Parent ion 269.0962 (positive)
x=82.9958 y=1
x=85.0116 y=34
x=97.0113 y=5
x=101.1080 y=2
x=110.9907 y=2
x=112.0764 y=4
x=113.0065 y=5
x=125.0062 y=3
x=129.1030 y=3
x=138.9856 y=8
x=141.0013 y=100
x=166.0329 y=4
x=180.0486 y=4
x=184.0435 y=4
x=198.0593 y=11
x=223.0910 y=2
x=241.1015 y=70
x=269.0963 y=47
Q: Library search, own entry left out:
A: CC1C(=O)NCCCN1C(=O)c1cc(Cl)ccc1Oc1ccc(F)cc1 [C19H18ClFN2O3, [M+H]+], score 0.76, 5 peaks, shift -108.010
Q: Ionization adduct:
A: [M+H]+
Q: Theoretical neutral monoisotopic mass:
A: 268.0882
Q: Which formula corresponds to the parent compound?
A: C12H16N2O3S
Q: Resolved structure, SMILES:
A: CC1(C)C(=O)NCCN1Cc1ccsc1C(=O)O
Q: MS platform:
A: Bruker timsTOF Pro 2
Q: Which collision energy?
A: stepped 20/40/60 eV
Q: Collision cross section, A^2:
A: 155.8
